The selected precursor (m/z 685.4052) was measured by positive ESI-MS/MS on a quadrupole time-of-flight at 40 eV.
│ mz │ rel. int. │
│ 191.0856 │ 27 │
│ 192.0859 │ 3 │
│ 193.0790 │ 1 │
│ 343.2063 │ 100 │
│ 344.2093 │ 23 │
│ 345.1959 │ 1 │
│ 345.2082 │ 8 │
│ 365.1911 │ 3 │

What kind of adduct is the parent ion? [2M+H]+
What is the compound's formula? C17H30N2O3S
Contained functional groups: amide; sulfonamide; pyrrolidine
Can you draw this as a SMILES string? CC1(C)CCCC(CC(=O)N2CCC(S(=O)(=O)NC3CC3)C2)C1
Q: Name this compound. N-cyclopropyl-1-[2-(3,3-dimethylcyclohexyl)acetyl]pyrrolidine-3-sulfonamide
